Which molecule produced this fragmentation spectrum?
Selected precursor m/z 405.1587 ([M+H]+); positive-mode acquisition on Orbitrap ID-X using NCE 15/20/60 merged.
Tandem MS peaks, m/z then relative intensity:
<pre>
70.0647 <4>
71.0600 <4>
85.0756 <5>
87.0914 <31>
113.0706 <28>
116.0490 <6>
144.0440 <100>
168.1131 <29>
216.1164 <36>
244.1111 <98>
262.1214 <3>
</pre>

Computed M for [M+H]+: 405.1587 - 1.0073 = 404.1514
Only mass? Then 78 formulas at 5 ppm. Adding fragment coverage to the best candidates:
C19H24N4O4S -1.0 ppm, 100%
C16H22F2N4O6 +1.7 ppm, 100%
C12H24N10O2S2 -2.7 ppm, 100%
Explained-intensity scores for C19H24N4O4S and C16H22F2N4O6 are indistinguishable; the molecular formula is C19H24N4O4S (-1.0 ppm, RDBE 10).
What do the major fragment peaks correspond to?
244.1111 C10H18N3O2S+, loss of C9H7NO2
216.1164 C9H18N3OS+, loss of C10H7NO3
168.1131 C8H14N3O+, loss of C11H11NO3S
113.0706 C5H9N2O+, loss of C14H16N2O3S
87.0914 C4H11N2+, loss of C15H14N2O4S
Cleavage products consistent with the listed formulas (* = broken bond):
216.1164 *C(CCSC)NC(=O)N1CCN(*)CC1
87.0914 *N1CCN(*)CC1
Everything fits C(CC(NC(=O)N1CCN(C(=O)c2c[nH]c3ccccc23)CC1)C(=O)O)SC, a C19H24N4O4S molecule.
The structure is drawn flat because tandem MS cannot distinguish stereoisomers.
